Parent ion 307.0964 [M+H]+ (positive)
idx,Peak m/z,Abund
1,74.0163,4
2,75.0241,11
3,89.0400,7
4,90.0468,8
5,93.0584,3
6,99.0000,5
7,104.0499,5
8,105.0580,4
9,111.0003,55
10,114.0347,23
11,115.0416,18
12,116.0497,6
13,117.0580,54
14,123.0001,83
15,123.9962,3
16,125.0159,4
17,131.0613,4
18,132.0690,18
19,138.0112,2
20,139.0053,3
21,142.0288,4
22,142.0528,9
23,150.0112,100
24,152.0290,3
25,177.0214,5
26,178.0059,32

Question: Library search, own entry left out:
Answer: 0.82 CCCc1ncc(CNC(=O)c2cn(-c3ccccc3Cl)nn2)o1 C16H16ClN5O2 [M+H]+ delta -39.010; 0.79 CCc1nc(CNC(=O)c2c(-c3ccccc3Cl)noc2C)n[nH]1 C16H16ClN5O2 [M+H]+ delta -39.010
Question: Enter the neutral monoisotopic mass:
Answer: 306.0884
Question: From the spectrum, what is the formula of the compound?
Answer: C14H15ClN4O2
Question: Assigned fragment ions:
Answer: 125.0159 C7H6Cl+, 111.0003 C6H4Cl+, 75.0241 C6H3+, 74.0163 C6H2+
Question: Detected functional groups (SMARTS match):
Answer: amide, benzene ring, aryl chloride
Question: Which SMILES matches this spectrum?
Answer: CC1(NC(=O)c2cn(-c3ccccc3Cl)nn2)CCOC1
Question: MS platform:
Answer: Bruker timsTOF Pro 2
Question: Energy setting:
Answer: 60 eV
Question: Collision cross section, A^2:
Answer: 171.3
